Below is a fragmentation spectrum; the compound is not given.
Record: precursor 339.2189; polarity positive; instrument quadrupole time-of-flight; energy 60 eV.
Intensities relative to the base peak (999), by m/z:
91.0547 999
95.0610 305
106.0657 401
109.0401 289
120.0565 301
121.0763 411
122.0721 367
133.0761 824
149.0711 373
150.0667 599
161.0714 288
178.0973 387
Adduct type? [M+H]+
What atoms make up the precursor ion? C20H27N4O+
MolecularFormula: C20H26N4O
Calculate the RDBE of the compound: 10
Structure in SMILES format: CN(C(=O)c1c[nH]nc1C1CCCNC1)C1CC(c2ccccc2)C1
Which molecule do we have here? N-methyl-N-(3-phenylcyclobutyl)-3-(piperidin-3-yl)-1H-pyrazole-4-carboxamide
